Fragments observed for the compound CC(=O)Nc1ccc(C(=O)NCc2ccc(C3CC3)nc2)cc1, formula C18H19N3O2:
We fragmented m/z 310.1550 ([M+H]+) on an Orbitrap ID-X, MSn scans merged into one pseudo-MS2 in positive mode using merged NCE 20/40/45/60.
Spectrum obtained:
43.018(3)[C2H3O+] 51.023(2) 65.038(34) 77.038(6)[C6H5+] 79.054(5)[C6H7+]
92.049(22)[C6H6N+] 95.049(5) 103.054(2)[C8H7+] 110.060(2) 117.057(9)[C8H7N+]
120.044(58)[C7H6NO+] 121.028(13) 121.040(3) 130.065(5)[C9H8N+] 131.073(9)[C9H9N+]
132.081(43)[C9H10N+] 149.107(9)[C9H13N2+] 162.055(27)[C9H8NO2+] 292.145(4)[C18H18N3O+] 310.155(100)[C18H20N3O2+]
